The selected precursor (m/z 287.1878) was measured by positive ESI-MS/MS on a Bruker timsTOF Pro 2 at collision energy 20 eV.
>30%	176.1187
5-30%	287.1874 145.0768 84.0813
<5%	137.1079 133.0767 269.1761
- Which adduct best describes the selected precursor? [M+H]+
- what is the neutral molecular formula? C16H22N4O
- Structure, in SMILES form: CN(Cc1nc2ccccc2n1C)C(=O)C1CCCCN1
